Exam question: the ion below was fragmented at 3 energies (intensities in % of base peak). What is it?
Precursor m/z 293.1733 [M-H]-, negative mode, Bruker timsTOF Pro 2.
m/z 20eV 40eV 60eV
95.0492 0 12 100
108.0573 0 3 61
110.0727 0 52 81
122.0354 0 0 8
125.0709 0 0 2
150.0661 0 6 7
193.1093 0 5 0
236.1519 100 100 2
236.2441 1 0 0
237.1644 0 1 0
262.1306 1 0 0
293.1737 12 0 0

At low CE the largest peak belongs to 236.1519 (C11H18N5O-); by high CE, 95.0492 (C6H7O-) is largest.
Fragments: 236.1519 C11H18N5O-; 110.0727 C5H8N3-; 108.0573 C5H6N3-; 95.0492 C6H7O-
Formula: C13H22N6O2
Smiles: CNC(=O)NC1CCN(CC(=O)Nc2cc(C)nn2C)C1
